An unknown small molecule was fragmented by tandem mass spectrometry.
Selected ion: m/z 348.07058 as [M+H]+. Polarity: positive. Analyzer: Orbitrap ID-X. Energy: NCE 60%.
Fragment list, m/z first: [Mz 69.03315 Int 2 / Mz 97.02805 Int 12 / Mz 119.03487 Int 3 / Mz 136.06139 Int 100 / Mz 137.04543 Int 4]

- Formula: C10H14N5O7P
- Give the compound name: 5'-adenylic acid
- What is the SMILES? O1C(COP(=O)(O)O)C(O)C(O)C1n1cnc2c(N)ncnc21
